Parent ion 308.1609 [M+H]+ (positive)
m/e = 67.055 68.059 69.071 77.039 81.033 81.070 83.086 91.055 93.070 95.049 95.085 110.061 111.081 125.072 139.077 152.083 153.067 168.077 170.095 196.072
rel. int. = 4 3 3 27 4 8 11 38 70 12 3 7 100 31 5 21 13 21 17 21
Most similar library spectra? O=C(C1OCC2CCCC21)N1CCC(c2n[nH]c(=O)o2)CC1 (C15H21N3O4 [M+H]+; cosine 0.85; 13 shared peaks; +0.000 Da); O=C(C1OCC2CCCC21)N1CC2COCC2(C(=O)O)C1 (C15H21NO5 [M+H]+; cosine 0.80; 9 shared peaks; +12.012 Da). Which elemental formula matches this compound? C15H21N3O4. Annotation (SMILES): CC1(C(=O)N2CCC(c3n[nH]c(=O)o3)CC2)CC2CCC1O2. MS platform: Bruker timsTOF Pro 2. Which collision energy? 40 eV. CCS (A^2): 172.9.
